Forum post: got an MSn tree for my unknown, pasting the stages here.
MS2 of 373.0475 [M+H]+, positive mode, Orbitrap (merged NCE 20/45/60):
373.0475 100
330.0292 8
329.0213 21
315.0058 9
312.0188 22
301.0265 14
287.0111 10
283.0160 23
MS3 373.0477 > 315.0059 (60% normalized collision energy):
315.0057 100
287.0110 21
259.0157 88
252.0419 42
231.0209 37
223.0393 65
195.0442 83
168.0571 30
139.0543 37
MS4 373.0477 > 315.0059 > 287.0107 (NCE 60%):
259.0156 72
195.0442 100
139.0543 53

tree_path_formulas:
C19H14ClO6+ -(C3H6O)-> C16H8ClO5+ -(CO)-> C15H8ClO4+
Formula	C19H13ClO6
Smiles	C12OC=CC1c1c(cc3oc4ccc(Cl)c(OC)c4c(=O)c3c1OC)O2
Name	Austocystin A
